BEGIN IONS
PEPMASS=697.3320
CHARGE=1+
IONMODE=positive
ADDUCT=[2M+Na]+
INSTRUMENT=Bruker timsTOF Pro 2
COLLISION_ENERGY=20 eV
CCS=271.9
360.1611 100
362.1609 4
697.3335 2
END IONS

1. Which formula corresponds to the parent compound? C18H27NO3S
2. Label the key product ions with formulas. 360.1611 C18H27NNaO3S+
